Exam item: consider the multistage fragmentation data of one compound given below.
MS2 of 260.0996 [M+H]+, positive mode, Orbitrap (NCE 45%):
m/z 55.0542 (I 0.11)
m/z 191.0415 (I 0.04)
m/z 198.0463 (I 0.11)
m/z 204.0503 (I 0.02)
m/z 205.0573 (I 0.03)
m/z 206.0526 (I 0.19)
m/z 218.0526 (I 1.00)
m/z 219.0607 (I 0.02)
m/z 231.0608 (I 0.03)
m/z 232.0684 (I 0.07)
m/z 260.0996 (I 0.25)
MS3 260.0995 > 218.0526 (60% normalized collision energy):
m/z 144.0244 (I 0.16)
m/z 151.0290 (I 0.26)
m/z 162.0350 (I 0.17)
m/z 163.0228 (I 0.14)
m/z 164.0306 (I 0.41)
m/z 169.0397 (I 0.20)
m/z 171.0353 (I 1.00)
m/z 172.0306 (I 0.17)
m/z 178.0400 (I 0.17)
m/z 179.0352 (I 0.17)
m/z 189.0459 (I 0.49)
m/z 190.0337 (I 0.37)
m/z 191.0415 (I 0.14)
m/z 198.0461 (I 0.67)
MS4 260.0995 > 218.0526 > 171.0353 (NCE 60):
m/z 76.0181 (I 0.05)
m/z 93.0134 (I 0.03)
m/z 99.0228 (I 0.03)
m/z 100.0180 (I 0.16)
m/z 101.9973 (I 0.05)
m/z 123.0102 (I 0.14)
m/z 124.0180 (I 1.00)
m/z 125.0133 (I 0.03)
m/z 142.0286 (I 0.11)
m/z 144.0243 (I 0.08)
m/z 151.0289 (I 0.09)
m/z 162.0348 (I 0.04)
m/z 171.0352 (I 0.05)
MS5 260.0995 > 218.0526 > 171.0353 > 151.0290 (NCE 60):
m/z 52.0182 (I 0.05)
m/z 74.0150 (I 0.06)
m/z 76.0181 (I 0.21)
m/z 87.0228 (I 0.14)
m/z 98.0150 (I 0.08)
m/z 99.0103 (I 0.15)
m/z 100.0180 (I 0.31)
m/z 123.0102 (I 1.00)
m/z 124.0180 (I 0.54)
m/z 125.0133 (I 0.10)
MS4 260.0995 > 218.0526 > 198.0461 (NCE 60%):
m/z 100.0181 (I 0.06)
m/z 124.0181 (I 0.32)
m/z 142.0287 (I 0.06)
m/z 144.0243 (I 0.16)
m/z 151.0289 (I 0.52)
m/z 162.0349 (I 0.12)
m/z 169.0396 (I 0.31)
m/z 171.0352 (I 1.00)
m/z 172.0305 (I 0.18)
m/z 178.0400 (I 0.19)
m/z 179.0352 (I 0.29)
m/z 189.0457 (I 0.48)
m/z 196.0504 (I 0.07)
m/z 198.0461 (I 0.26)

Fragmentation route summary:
C14H12F2N3+ -(C3H6)-> C11H6F2N3+ -(CH2FN)-> C10H4FN2+ -(FH)-> C10H3N2+
C14H12F2N3+ -(C3H6)-> C11H6F2N3+ -(FH)-> C11H5FN3+
Formula	C14H11F2N3
Smiles	Fc1cc(F)cc2c(N3CCCC3)c(C#N)cnc12
Name	6,8-difluoro-4-(pyrrolidin-1-yl)quinoline-3-carbonitrile
